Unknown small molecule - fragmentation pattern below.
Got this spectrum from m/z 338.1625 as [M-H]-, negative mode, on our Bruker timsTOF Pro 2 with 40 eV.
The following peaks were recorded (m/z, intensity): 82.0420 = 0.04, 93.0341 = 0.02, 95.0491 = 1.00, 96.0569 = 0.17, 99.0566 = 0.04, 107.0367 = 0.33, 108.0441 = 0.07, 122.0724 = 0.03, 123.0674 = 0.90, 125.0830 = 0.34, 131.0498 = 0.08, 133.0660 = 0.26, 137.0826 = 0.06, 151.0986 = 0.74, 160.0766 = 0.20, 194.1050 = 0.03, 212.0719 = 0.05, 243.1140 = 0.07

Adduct [M-H]- -> M = 338.1625 + 1.0073 = 339.1698 Da
Of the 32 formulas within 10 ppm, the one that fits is C18H21N5O2 (+0.7 ppm, RDBE 11).
The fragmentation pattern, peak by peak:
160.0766 C10H10NO-, loss of C8H10N4O
151.0986 C7H11N4-, loss of C11H9NO2
133.0660 C9H9O-, loss of C9H11N5O
131.0498 C9H7O-, loss of C9H13N5O
125.0830 C5H9N4-, loss of C13H11NO2
123.0674 C5H7N4-, loss of C13H13NO2
108.0441 C6H6NO-, loss of C12H14N4O
107.0367 C4H3N4-, loss of C14H17NO2
96.0569 C4H6N3-, loss of C14H14N2O2
Structural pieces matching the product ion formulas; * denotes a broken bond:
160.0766 *NCc1oc2ccccc2c1C
151.0986 *C1Cn2c(C)nnc2CN1C
133.0660 *c1oc2ccccc2c1C
131.0498 *c1oc2ccccc2c1C
Spectrum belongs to 3,7-dimethyl-N-[(3-methyl-1-benzofuran-2-yl)methyl]-5H,6H,7H,8H-[1,2,4]triazolo[4,3-a]pyrazine-6-carboxamide (C18H21N5O2); structure given as Cc1c(CNC(=O)C2Cn3c(C)nnc3CN2C)oc2ccccc12.
